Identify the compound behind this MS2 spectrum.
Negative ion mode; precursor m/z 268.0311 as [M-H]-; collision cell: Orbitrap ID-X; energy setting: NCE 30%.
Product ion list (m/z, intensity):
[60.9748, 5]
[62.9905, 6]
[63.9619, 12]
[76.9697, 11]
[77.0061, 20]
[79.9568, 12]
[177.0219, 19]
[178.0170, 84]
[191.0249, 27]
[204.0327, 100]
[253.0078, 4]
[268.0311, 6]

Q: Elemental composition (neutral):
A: C11H12ClN3OS
Q: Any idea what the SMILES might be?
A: C[S+]([O-])CCNc1ccc2cc(Cl)cnc2n1
